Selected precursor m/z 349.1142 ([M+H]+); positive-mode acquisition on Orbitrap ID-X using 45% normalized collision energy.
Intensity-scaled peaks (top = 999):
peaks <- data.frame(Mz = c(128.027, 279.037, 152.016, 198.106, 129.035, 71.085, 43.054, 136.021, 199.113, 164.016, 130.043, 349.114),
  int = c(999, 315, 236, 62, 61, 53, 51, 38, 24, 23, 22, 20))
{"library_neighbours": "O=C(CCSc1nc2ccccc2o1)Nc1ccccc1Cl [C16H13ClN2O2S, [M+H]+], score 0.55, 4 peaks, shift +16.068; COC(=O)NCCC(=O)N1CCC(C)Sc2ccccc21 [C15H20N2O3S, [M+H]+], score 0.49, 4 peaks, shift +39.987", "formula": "C16H20N4OS2", "fragments": "279.037 C11H11N4OS2+; 152.016 C7H6NOS+; 128.027 C4H6N3S+", "smiles": "Cn1c(Cn2c(=O)sc3ccccc32)nnc1SCCC(C)C"}
